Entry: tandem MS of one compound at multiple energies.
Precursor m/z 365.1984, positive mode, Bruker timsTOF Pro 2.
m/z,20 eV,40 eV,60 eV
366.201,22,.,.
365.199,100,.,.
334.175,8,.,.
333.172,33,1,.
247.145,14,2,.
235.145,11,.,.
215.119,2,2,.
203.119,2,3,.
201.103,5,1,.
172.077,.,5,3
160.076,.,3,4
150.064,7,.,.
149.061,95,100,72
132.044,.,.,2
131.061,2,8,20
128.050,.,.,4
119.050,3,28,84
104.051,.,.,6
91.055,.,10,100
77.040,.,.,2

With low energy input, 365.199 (C21H25N4O2+) is the prominent product ion; with high energy input, 91.055 (C7H7+) is.
Adduct	[M+H]+
Fragments	333.172 C20H21N4O+; 247.145 C14H19N2O2+; 235.145 C13H19N2O2+; 149.061 C9H9O2+; 131.061 C8H7N2+; 119.050 C8H7O+; 91.055 C7H7+
Formula	C21H24N4O2
Smiles	COCc1ccccc1C(=O)N1CCN(Cc2nc3ccccc3[nH]2)CC1
